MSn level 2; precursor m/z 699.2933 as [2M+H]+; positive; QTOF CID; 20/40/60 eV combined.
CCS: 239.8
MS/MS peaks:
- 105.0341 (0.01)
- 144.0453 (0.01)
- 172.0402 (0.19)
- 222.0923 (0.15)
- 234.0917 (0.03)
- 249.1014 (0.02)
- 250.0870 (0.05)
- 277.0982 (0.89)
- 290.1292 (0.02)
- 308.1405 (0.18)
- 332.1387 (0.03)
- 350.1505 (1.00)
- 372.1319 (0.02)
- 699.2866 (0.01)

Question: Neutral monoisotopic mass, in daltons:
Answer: 349.1426
Question: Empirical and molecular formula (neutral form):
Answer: C20H19N3O3
Question: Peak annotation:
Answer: 350.1505 C20H20N3O3+; 308.1405 C18H18N3O2+; 277.0982 C17H13N2O2+; 172.0402 C10H6NO2+
Question: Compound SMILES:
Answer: CC(=O)N(C)Cc1cccc(NC(=O)c2ncoc2-c2ccccc2)c1
